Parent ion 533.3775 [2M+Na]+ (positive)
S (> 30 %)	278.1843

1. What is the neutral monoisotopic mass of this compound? 255.1947
2. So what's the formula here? C13H25N3O2
3. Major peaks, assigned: 278.1843 C13H25N3NaO2+
4. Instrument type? Bruker timsTOF Pro 2
5. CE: 20/40/60 eV combined
6. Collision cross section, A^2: 241.8
